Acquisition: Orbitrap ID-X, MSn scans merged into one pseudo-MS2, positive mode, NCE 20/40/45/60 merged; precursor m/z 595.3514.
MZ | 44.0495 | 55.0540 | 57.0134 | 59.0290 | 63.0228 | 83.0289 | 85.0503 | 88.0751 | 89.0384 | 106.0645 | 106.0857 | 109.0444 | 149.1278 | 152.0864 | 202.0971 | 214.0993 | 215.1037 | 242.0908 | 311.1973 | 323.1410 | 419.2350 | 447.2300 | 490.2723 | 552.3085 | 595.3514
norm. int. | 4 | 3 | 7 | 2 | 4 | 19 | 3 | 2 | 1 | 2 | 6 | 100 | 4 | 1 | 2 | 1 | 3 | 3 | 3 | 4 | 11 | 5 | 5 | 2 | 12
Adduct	[M+H]+
Formula	C31H43FN8O3
Fragments	490.2723 C27H33FN7O+; 447.2300 C25H28FN6O+; 419.2350 C24H28FN6+; 109.0444 C7H6F+; 106.0857 C4H12NO2+
Smiles	NCCOCCOCCNC(=O)Cc1ccc(Nc2nc(NCc3ccc(F)cc3)nc(NCC3CCCCC3)n2)cc1
Name	AP-III-a4
